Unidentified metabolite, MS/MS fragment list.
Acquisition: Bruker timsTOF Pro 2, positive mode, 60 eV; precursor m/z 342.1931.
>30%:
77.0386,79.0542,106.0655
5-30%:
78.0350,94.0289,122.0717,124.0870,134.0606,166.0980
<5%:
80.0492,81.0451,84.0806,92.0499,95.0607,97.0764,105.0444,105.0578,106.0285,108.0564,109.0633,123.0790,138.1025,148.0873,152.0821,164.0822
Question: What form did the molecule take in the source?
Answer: [M+H]+
Question: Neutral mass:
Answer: 341.1852
Question: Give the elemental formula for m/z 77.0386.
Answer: C6H5+
Question: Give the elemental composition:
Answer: C18H23N5O2
Question: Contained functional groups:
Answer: amide, aniline nitrogen, morpholine, pyrimidine
Question: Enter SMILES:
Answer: CN(C)c1nccc(C2CN(C(=O)c3cccn3C3CC3)CCO2)n1
